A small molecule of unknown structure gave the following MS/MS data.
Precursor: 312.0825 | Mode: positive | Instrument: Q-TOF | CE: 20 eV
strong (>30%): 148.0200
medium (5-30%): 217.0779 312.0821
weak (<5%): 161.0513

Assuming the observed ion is [M+H]+, M is 312.0825 - 1.0073 = 311.0752 Da.
Accurate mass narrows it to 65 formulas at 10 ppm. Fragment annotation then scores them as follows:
C8H9F4N7O2 -0.5 ppm, 100%
C13H12ClF2N5 +0.9 ppm, 100%
C11H8F3N7O +3.2 ppm, 100%
C13H14FN3O3S +4.0 ppm, 100%
Fragments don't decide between C13H14FN3O3S and C8H9F4N7O2 here. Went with C13H14FN3O3S (+4.0 ppm, RDBE 8).
Diagnostic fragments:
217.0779 C12H10FN2O+, loss of CH5NO2S
161.0513 C9H6FN2+, loss of C4H9NO3S
148.0200 C8H3FNO+, loss of C5H12N2O2S
Each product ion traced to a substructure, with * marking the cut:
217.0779 *C1CCN(C(=O)c2ccc(F)c(C#N)c2)C1
148.0200 *C(=O)c1ccc(F)c(C#N)c1
Taken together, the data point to CNS(=O)(=O)C1CCN(C(=O)c2ccc(F)c(C#N)c2)C1 (C13H14FN3O3S).
